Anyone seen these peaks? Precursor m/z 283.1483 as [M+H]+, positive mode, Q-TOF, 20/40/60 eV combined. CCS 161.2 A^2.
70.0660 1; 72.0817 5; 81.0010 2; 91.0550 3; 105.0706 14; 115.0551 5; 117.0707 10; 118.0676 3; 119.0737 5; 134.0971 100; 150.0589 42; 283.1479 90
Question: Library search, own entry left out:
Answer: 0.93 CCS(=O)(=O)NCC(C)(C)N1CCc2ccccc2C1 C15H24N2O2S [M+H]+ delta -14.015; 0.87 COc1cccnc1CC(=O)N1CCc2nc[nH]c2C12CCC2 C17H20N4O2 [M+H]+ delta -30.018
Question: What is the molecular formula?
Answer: C14H22N2O2S
Question: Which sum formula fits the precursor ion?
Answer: C14H23N2O2S+
Question: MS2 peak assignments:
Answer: 150.0589 C5H12NO2S+, 134.0971 C9H12N+, 117.0707 C9H9+, 105.0706 C8H9+, 72.0817 C4H10N+
Question: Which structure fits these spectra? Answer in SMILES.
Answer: CC(C)(CNS(C)(=O)=O)N1CCc2ccccc2C1
Question: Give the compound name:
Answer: N-[2-methyl-2-(1,2,3,4-tetrahydroisoquinolin-2-yl)propyl]methanesulfonamide
